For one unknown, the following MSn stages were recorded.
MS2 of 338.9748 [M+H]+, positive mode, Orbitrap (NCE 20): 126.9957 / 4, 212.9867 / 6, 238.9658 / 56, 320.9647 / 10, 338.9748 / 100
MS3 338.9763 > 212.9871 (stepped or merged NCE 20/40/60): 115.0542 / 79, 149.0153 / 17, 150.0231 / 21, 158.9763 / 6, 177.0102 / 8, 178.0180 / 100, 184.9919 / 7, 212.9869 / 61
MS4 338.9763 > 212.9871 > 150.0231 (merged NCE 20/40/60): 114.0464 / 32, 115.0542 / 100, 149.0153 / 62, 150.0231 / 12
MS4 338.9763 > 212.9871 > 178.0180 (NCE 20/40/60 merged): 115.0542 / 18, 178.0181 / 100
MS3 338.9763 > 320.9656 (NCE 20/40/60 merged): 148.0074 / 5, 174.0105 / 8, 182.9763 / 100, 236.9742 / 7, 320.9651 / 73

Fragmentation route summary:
C14H9Cl2N2O2S+ -(C4H2N2OS)-> C10H7Cl2O+ -(CClO)-> C9H7Cl+
C14H9Cl2N2O2S+ -(C4H2N2OS)-> C10H7Cl2O+ -(Cl)-> C10H7ClO+
C14H9Cl2N2O2S+ -(H2O)-> C14H7Cl2N2OS+
Q: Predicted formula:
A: C14H8Cl2N2O2S
Q: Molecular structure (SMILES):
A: O=C(Nc1nccs1)c1ccc(-c2ccc(Cl)cc2Cl)o1
